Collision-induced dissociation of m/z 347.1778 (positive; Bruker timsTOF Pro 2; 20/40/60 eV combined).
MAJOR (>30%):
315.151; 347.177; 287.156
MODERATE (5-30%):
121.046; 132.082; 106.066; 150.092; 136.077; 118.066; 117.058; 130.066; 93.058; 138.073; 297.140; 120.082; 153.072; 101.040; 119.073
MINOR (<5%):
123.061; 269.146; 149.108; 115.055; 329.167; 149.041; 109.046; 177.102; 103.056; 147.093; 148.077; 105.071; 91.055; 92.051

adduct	[M+H]+
neutral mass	346.1693
candidate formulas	C12H29ClFN4O2P (+1.3 ppm), C19H23FN2O3 (+3.6 ppm), C12H20F2N8O2 (+8.1 ppm), C13H28ClFN2O5 (+10.0 ppm); 55 CHNOPSFCl formulas within 10 ppm
formula	C19H23FN2O3
fragments	315.151 C18H20FN2O2+; 287.156 C17H20FN2O+; 121.046 C8H6F+
smiles	COC(C)(C(=O)NCC(CO)Cc1ccncc1)c1ccccc1F
